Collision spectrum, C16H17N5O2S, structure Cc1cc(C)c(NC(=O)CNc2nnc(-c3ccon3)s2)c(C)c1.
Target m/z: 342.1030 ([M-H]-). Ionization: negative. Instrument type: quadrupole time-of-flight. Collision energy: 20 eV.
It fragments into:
# MZ  Abundance
68.016  24
125.990  5
159.093  8
216.115  50
229.109  4
240.102  7
241.110  100
256.119  11
266.105  33
268.121  19
273.082  29
291.092  4
299.085  36
308.116  4
314.109  4
342.104  82
Ion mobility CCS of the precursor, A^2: 187.4
